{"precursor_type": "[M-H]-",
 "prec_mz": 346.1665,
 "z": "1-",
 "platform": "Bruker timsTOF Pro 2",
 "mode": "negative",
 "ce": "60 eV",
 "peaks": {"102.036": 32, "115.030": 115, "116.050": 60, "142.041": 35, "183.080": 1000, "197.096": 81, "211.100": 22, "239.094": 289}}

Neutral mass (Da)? 347.1746
Which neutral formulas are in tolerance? C20H21N5O (-2.4 ppm), C17H30FNOS2 (-4.3 ppm), C13H27F2NO7 (-5.1 ppm), C18H26N3O2P (-7.2 ppm), C19H26ClN3O (-7.7 ppm); 41 CHNOPSFCl formulas within 10 ppm
What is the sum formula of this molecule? C20H21N5O
Annotate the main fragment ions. 239.094 C13H11N4O-, 116.050 C8H6N-, 115.030 C7H3N2-
Loss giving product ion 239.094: C7H9N
Identify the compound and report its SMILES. O=C(c1ccc(-c2nc(C3CC3)n[nH]2)cc1)N1CCCC1c1ccc[nH]1
